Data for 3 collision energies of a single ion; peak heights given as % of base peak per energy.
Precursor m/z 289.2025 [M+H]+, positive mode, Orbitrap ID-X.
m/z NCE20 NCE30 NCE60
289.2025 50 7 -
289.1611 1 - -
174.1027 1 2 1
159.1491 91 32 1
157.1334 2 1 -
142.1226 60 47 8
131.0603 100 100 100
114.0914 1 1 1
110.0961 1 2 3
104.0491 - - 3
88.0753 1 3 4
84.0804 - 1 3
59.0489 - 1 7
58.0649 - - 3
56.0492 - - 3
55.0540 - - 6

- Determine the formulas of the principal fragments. 159.1491 C8H19N2O+; 142.1226 C8H16NO+; 131.0603 C8H7N2+
- what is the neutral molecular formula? C16H24N4O
- Canonical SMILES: COCCN1CCC(NCc2ccc3nc[nH]c3c2)CC1
